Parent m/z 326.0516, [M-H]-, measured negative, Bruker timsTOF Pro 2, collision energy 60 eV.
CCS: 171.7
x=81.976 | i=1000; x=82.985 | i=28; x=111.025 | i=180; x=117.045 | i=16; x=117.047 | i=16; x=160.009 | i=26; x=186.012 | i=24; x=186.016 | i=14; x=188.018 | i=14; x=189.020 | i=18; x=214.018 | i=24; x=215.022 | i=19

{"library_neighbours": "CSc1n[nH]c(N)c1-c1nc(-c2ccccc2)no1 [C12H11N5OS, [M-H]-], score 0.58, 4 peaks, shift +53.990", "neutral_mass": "327.0590", "candidate_formulas": "C15H10FN5OS (-0.4 ppm), C19H15Cl2N (+2.2 ppm), C14H14FNO5S (+3.7 ppm), C20H7F2N3 (-5.9 ppm); 78 CHNOPSFCl formulas within 10 ppm", "formula": "C15H10FN5OS", "fragments": "111.025 C6H4FO-", "smiles": "Fc1ccc(OCc2nn3c(-c4ccncc4)nnc3s2)cc1"}
